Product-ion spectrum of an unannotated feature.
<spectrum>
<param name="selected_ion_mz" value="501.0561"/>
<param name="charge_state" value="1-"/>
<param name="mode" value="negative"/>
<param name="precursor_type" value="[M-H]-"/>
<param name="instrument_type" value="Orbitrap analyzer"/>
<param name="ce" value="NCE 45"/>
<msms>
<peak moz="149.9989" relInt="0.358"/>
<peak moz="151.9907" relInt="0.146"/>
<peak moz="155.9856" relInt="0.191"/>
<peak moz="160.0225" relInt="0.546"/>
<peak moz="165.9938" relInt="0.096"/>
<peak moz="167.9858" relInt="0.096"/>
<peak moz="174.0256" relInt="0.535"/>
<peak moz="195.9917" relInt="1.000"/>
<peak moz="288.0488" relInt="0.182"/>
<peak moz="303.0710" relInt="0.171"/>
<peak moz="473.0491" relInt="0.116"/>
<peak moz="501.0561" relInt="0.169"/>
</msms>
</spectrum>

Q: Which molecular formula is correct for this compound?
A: C24H15ClN6O3S
Q: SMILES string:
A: O=c1c(N=Nc2ccc(Cl)c([N+](=O)[O-])c2)c(-c2ccccc2)[nH]n1-c1nc(-c2ccccc2)cs1
